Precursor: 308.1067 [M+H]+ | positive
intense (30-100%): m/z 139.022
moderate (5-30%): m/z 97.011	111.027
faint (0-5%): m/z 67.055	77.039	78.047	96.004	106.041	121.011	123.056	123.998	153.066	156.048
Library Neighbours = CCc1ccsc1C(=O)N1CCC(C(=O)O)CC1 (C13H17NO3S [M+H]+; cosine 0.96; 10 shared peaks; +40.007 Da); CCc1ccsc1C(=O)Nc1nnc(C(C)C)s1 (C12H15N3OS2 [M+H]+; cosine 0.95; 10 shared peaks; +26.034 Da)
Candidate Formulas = C14H17N3O3S (+1.2 ppm), C14H15ClFN5 (-1.9 ppm), C9H12F3N7O2 (-3.4 ppm), C8H19F2N3O5S (-6.3 ppm), C12H14FN7S (-6.9 ppm); 47 CHNOPSFCl formulas within 10 ppm
Formula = C14H17N3O3S
Precursor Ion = C14H18N3O3S+
Smiles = CCc1ccsc1C(=O)NC1(c2ncon2)CCOCC1
Instrument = Bruker timsTOF Pro 2
Collision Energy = stepped 20/40/60 eV
Ccs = 166.0
